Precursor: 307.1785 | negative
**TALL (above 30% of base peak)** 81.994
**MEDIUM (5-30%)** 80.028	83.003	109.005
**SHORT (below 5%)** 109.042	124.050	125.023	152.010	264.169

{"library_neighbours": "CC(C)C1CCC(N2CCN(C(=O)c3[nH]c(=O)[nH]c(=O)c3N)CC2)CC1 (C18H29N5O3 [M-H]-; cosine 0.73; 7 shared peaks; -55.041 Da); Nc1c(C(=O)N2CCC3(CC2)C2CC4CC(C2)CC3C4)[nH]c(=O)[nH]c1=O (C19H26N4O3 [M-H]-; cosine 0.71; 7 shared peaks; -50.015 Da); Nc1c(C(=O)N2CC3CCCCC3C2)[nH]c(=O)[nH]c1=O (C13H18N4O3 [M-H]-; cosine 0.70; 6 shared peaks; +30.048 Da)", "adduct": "[M-H]-", "neutral_mass": "308.1848", "formula": "C15H24N4O3", "fragments": "109.005 C4HN2O2-; 80.028 C3H2N3-", "smiles": "CC(C)CCC1CCN(C(=O)c2[nH]c(=O)[nH]c(=O)c2N)CC1", "instrument": "Bruker timsTOF Pro 2", "collision_energy": "60 eV", "ccs": "185.1"}
